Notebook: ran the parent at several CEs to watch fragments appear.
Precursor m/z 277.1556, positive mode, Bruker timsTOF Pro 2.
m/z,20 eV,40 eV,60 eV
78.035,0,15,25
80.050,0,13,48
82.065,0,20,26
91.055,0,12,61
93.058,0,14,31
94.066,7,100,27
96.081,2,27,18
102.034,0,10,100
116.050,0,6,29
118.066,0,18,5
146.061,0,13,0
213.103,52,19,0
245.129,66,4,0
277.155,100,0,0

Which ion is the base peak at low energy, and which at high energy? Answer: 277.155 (C15H21N2O3+) and 102.034 (C7H4N+), respectively.
Selected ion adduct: [M+H]+. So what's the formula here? C15H20N2O3. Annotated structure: COC1CN(CCOc2cccc(C#N)c2)CC1OC.
